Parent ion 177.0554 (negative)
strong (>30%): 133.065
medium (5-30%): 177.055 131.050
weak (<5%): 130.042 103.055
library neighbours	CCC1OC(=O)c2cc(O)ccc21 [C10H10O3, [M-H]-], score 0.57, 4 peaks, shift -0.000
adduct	[M-H]-
formula	C10H10O3
smiles	O=C(O)C1CCc2cccc(O)c21
instrument	Orbitrap ID-X
collision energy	NCE 20/30/60 merged
